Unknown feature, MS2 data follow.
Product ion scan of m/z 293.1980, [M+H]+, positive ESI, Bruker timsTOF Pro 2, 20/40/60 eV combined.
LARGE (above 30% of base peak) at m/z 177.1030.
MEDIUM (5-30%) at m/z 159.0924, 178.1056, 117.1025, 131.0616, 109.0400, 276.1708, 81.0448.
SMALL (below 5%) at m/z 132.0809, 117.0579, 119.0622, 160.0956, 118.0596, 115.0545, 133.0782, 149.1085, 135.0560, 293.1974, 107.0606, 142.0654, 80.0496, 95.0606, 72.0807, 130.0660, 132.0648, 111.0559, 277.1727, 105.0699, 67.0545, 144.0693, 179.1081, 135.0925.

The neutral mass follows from [M+H]+ as 293.1980 - 1.0073 = 292.1907 Da.
Formula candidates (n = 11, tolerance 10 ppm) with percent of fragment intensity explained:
C12H25FN4O3 -1.2 ppm, 28%
C15H24N4O2 +2.7 ppm, 88%
C10H25ClN8 +5.7 ppm, 55%
C8H21FN10O +8.0 ppm, 86%
C10H22F2N8 -9.7 ppm, 11%
Note: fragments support C15H24N4O2 best. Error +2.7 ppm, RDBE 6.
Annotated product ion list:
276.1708 C15H22N3O2+, loss of ammonia (H3N)
177.1030 C10H13N2O+, loss of C5H12N2O
159.0924 C10H11N2+, loss of C5H14N2O2
132.0809 C9H10N+, loss of C6H15N3O2
131.0616 C8H7N2+, loss of C7H18N2O2
117.1025 C5H13N2O+, loss of C10H12N2O
117.0579 C8H7N+, loss of C7H18N3O2
109.0400 C5H5N2O+, loss of C10H20N2O
81.0448 C4H5N2+, loss of C11H20N2O2
Fragment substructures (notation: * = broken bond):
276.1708 *C(=O)CN(C(=O)c1c[nH]nc1C1CCCCC1)C(C)C
177.1030 *C(=O)c1c[nH]nc1C1CCCCC1
117.1025 *N(CC(N)=O)C(C)C
Assigned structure CC(C)N(CC(N)=O)C(=O)c1c[nH]nc1C1CCCCC1; molecular formula C15H24N4O2.
